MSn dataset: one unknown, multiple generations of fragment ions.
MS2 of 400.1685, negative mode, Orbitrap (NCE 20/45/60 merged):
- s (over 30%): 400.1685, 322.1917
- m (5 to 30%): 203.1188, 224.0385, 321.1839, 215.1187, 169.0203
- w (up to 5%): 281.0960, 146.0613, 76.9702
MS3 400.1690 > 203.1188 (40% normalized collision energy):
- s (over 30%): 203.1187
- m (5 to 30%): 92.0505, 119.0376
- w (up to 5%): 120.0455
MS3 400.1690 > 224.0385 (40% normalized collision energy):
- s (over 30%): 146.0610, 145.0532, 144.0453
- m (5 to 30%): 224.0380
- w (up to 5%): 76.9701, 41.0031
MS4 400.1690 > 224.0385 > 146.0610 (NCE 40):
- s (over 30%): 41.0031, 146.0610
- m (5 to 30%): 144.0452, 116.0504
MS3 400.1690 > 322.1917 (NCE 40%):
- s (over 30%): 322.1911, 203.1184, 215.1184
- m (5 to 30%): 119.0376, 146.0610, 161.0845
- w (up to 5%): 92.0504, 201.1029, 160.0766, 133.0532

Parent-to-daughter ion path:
C21H26N3O3S- -(C9H11NO2S)-> C12H15N2O-
C21H26N3O3S- -(C11H16N2)-> C10H10NO3S- -(CH2O2S)-> C9H8NO-
C21H26N3O3S- -(CH2O2S)-> C20H24N3O-
adduct	[M-H]-
formula	C21H27N3O3S
smiles	Cc1cccc(CCN2CCC(C(=O)c3ccc(NS(C)(=O)=O)cc3)CC2)n1
